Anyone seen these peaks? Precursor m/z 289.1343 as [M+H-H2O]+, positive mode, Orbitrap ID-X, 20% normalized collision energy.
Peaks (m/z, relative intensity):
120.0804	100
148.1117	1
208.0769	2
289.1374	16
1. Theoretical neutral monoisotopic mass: 306.1380
2. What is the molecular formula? C16H19FN2O3
3. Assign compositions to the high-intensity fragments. 120.0804 C8H10N+
4. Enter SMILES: Cn1cccc1C(O)CCNC(=O)COc1ccccc1F
